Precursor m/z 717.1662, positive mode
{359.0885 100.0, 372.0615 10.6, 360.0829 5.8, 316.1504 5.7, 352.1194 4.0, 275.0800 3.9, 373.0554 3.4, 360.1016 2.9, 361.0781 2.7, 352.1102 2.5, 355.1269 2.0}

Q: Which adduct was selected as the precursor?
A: [2M+H]+
Q: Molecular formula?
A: C18H18N2O2S2
Q: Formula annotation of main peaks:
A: 359.0885 C18H19N2O2S2+
Q: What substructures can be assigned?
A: amide; lactam; thioether; benzene ring; pyrrolidine; thiophene
Q: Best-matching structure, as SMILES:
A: O=C1CCSc2ccc(C(=O)N3CCCC3c3cccs3)cc2N1
Q: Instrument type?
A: Bruker timsTOF Pro 2
Q: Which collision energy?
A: 20 eV
Q: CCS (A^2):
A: 252.1
